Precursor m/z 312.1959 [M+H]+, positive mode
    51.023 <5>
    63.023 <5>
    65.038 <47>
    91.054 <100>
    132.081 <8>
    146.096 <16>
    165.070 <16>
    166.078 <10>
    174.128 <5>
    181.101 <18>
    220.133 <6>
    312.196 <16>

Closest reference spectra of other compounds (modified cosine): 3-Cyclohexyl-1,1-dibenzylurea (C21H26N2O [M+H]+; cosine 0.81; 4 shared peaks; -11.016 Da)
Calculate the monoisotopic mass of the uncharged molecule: 311.1885
Formula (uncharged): C20H25NO2
Report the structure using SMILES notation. CC(C)CC(C(=O)O)N(Cc1ccccc1)Cc1ccccc1
Library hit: N,N-dibenzylleucine
Instrument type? Orbitrap ID-X, MSn scans merged into one pseudo-MS2
Energy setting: NCE 20/30/40/45/60 merged
